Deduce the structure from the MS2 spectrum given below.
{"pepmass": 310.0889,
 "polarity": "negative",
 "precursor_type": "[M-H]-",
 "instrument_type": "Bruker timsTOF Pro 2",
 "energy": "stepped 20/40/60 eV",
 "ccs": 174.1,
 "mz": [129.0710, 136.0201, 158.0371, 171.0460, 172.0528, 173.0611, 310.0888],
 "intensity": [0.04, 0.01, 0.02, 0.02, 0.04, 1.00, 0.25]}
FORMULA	C18H14FNO3
NAME	N-(4-fluorophenyl)-7,8-dimethyl-4-oxo-4H-chromene-2-carboxamide
SMILES	Cc1ccc2c(=O)cc(C(=O)Nc3ccc(F)cc3)oc2c1C
